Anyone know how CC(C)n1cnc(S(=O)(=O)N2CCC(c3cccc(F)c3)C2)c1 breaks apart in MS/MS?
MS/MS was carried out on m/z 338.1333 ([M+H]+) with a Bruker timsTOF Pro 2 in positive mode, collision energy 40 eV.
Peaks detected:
# s [30-100%]
130.9918 [C3H3N2O2S+], 149.0769 [C10H10F+], 160.0184, 164.0877 [C10H11FN+], 173.0386
# m [5-30%]
109.0454 [C7H6F+], 147.0613 [C10H8F+], 148.0182
